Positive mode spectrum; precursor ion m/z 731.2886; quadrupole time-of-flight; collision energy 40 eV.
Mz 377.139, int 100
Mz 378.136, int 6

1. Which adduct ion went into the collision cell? [2M+Na]+
2. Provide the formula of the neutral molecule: C19H19FN4O2
3. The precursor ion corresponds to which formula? C38H38F2N8NaO4+
